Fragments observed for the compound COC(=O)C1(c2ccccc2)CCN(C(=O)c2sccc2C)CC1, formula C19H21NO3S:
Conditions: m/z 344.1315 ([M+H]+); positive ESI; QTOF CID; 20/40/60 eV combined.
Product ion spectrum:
97.0113;6 "C5H5S+"
125.0060;100 "C6H5OS+"
284.1117;8 "C17H18NOS+"
344.1326;17 "C19H22NO3S+"
